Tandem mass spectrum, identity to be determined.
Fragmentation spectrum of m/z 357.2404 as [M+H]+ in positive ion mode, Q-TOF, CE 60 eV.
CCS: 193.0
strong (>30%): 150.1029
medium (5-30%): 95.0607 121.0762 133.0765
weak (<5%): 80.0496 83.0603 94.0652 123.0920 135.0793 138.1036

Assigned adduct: [M+H]+. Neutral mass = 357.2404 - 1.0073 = 356.2331 Da.
27 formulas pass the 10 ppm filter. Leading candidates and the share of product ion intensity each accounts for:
C16H29FN6O2 -1.3 ppm, 100%
C19H28N6O +1.9 ppm, 100%
C17H33N4O2P -2.8 ppm, 100%
C16H32N6OS -7.6 ppm, 100%
C19H33FN2OS +9.4 ppm, 100%
Tie-break: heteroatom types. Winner C19H28N6O (+1.9 ppm, RDBE 9); runner-up C16H29FN6O2 needs more element kinds.
Annotated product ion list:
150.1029 C8H12N3+, loss of C11H17N3O
138.1036 C7H12N3+, loss of C12H17N3O
133.0765 C8H9N2+, loss of C11H20N4O
121.0762 C7H9N2+, loss of C12H20N4O
95.0607 C5H7N2+, loss of C14H22N4O
Likely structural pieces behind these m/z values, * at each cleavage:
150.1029 *CNc1cc(C)nc(CC)n1
138.1036 *Nc1cc(C)nc(CC)n1
121.0762 *c1cc(C)nc(CC)n1
95.0607 *C(*)c1cnn(C)c1
The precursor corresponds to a C19H28N6O species with structure c1c(C)nc(CC)nc1NCC1CCC(=O)N(CC)C1c1cnn(C)c1.
